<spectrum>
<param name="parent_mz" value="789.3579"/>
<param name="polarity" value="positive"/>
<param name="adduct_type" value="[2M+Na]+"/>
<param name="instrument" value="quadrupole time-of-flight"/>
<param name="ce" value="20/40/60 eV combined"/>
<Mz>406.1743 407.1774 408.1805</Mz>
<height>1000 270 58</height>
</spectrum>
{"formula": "C21H25N3O4", "fragments": "406.1743 C21H25N3NaO4+", "rdbe": "11"}
